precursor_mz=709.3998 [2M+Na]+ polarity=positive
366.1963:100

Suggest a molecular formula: C20H26FN3O. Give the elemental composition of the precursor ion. C40H52F2N6NaO2+. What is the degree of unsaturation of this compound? 9. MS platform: Bruker timsTOF Pro 2. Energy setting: 40 eV. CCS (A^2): 263.8.
